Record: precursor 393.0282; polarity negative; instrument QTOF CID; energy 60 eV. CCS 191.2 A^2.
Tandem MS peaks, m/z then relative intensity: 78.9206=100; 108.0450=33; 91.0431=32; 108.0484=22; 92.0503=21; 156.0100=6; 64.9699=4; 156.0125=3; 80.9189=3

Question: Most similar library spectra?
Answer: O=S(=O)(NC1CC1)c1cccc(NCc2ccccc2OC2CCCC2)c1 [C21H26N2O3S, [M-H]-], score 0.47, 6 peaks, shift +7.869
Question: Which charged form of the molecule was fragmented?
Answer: [M-H]-
Question: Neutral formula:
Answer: C17H19BrN2O2S
Question: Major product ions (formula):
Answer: 156.0125 C6H6NO2S-; 92.0503 C6H6N-; 91.0431 C6H5N-; 78.9206 Br-; 64.9699 HO2S-
Question: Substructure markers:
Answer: 78.9206 = bromide
Question: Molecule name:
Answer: 3-{[(3-bromo-4-methylphenyl)methyl]amino}-N-cyclopropylbenzene-1-sulfonamide
Question: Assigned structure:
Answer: Cc1ccc(CNc2cccc(S(=O)(=O)NC3CC3)c2)cc1Br
